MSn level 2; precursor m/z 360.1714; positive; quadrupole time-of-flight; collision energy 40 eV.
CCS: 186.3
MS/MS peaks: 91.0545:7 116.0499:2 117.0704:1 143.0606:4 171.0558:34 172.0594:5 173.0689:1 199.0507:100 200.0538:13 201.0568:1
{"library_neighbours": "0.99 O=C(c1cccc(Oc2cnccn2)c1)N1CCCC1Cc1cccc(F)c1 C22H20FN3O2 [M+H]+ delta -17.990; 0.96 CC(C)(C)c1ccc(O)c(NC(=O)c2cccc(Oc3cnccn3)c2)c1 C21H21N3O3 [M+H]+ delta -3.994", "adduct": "[M+H]+", "candidate_formulas": "C15H26F4NO2P (+1.1 ppm), C22H21N3O2 (+2.1 ppm), C14H25N5O4S (+3.9 ppm), C16H32Cl2FNS (+6.9 ppm), C16H26ClN3O4 (+8.2 ppm); 66 CHNOPSFCl formulas within 10 ppm", "formula": "C22H21N3O2", "rdbe": "14", "groups": "amide, benzene ring, pyrrolidine", "smiles": "O=C(c1cccc(Oc2cnccn2)c1)N1CCCC1Cc1ccccc1"}
